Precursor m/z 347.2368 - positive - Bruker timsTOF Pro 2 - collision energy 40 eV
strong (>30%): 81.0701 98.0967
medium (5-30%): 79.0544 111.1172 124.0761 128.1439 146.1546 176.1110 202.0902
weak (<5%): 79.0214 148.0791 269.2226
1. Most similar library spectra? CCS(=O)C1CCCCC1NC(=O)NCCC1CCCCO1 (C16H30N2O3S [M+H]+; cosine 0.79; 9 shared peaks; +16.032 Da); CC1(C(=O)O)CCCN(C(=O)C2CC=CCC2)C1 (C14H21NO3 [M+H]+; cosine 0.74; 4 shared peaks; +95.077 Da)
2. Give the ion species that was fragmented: [M+H]+
3. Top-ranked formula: C17H34N2O3S
4. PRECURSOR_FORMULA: C17H35N2O3S+
5. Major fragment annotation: 202.0902 C9H16NO2S+; 176.1110 C8H18NOS+; 146.1546 C8H20NO+; 128.1439 C8H18N+; 124.0761 C7H10NO+; 111.1172 C8H15+; 98.0967 C6H12N+; 81.0701 C6H9+
6. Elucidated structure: CCS(=O)C1CCCCC1NC(=O)NCC(C)(C)C(O)C(C)C
